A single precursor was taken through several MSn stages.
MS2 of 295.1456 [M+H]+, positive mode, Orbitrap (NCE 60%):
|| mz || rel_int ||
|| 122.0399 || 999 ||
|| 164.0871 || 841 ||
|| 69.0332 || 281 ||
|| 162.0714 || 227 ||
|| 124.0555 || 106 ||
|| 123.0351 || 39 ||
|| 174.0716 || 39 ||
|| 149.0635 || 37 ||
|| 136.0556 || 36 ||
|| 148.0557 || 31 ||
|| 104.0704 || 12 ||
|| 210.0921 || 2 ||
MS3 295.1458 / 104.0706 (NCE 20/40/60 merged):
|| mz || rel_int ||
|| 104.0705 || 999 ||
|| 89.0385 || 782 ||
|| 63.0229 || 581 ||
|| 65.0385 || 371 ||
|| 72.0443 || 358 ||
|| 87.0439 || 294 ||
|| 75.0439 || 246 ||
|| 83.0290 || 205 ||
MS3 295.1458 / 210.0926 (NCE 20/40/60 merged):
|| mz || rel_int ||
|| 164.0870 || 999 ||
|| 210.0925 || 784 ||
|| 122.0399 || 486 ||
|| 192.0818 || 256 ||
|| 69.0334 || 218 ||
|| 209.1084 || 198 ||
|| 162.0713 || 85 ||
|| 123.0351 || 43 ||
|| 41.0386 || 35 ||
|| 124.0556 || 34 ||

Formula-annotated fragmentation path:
C15H20FN2O3+, minus C11H10FNO gives C4H10NO2+
formula: C15H19FN2O3
smiles: COC(=O)CCNC(=O)C1CCN(c2ccccc2F)C1
